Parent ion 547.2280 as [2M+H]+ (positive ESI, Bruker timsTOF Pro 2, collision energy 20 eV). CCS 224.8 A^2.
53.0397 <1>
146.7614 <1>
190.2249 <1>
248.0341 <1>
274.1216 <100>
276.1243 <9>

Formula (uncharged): C14H15N3O3
Propose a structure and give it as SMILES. Cc1cc(C(=O)Nc2cccc(C(=O)N(C)C)c2)no1
Name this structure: N-[3-(dimethylcarbamoyl)phenyl]-5-methyl-1,2-oxazole-3-carboxamide
